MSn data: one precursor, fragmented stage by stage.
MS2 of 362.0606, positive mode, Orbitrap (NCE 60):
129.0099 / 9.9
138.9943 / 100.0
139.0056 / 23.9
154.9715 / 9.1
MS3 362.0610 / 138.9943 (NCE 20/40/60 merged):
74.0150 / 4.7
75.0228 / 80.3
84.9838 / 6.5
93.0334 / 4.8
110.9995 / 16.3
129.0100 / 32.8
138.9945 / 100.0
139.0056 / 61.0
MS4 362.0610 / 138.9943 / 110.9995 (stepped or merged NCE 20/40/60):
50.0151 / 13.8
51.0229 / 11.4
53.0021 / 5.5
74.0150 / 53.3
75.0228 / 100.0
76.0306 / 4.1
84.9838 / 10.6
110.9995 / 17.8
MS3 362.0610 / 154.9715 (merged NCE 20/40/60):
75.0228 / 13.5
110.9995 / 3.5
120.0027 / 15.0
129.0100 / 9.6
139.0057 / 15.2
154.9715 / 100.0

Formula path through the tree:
C18H17ClNO3S+, minus C11H13NO2S gives C7H4ClO+, minus CO gives C6H4Cl+
Q: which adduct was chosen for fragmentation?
[M+H]+
Q: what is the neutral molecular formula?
C18H16ClNO3S
Structure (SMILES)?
O1CCN(C(=S)c2ccccc2OC(=O)c2ccc(Cl)cc2)CC1
